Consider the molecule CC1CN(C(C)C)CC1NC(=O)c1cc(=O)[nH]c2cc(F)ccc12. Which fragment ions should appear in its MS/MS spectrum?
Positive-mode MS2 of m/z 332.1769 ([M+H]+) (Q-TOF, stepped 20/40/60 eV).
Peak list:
s >30%: 332.1774. m 5-30%: 84.0809,134.0407,162.0356,164.0508,190.0306,290.1302. w <5%: 82.0651,107.0293,126.1283,146.0408,275.1198.
Ion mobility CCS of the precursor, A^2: 183.8
